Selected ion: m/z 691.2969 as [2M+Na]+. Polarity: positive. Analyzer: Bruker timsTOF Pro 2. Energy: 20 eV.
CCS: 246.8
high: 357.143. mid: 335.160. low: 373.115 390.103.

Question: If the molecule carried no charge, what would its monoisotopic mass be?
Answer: 334.1529
Question: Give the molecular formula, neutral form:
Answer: C17H22N2O5
